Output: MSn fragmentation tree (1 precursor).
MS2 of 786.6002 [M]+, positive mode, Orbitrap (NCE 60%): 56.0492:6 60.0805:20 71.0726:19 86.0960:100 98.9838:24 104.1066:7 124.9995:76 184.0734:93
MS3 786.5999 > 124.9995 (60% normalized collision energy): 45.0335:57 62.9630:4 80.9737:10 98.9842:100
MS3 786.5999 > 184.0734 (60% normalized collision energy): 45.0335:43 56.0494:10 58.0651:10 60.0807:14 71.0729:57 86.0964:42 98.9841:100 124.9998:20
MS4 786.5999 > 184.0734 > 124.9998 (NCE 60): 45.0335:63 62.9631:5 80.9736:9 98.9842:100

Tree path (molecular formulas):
C44H85NO8P+ -(C42H79NO4)-> C2H6O4P+
C44H85NO8P+ -(C39H70O4)-> C5H15NO4P+ -(C3H9N)-> C2H6O4P+
{"formula": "C44H85NO8P+", "smiles": "CCCCCCCCC=CCCCCCCCC(=O)OCC(COP(=O)(O)OCC[N+](C)(C)C)OC(=O)CCCCCCCC=CCCCCCCCC", "name": "1,2-Dioleoyl-sn-Glycero-3-Phosphocholine"}
